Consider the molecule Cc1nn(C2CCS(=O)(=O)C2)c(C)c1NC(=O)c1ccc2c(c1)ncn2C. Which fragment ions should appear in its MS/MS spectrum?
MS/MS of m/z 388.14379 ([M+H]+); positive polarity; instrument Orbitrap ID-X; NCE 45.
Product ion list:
{"mzs": [119.01591,133.07576,159.05495,270.13456,296.15006],
 "intensities": [0.199,0.255,1.000,0.582,0.020],
 "ann": ["C4H7O2S+","C8H9N2+","","C14H16N5O+","C16H18N5O+"]}
